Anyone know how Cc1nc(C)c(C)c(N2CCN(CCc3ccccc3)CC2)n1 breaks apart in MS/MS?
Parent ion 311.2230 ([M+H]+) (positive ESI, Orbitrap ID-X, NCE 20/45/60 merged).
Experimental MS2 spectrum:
(82.0649, 30) (105.0696, 103) (121.0759, 22) (123.0914, 204) (137.1071, 96)
(150.1023, 66) (164.1181, 315) (178.1338, 22) (205.1447, 99) (311.2232, 1000)
